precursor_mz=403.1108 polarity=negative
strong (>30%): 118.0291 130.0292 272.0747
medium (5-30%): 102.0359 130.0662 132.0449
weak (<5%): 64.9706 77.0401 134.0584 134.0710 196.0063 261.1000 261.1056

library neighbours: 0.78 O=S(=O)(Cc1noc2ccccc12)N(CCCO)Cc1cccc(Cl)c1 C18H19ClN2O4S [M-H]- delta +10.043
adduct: [M-H]-
formula: C23H20N2O3S
fragments: 272.0747 C15H14NO2S-; 132.0449 C8H6NO-; 130.0662 C9H8N-; 130.0292 C8H4NO-; 118.0291 C7H4NO-; 102.0359 C7H4N-; 64.9706 HO2S-
smiles: O=S(=O)(Cc1noc2ccccc12)N1CCc2ccccc2C1c1ccccc1
instrument: Bruker timsTOF Pro 2
collision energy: stepped 20/40/60 eV
ccs: 189.7
